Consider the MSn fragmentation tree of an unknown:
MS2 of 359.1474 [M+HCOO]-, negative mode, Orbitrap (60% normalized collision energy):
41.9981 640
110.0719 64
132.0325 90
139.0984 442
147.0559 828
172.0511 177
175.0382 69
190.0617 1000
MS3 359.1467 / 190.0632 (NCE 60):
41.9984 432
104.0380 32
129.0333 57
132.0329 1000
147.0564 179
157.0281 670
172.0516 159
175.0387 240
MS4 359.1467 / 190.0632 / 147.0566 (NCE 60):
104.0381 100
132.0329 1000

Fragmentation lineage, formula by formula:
C16H19N6O4-, minus C7H11N3O2 gives C9H8N3O2-, minus CHNO gives C8H7N2O-
Provide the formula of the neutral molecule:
C15H18N6O2
Give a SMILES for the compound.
CC(C)c1n[nH]c(CNC(=O)c2ccc3[nH]c(=O)n(C)c3c2)n1
